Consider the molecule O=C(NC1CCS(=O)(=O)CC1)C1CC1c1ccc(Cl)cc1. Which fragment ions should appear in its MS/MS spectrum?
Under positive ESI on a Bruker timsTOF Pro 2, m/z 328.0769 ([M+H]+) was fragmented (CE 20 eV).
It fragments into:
major: m/z 179.026 / 144.057
moderate: m/z 151.031 / 150.058 / 143.050
minor: m/z 328.078
Ion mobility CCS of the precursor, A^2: 181.4
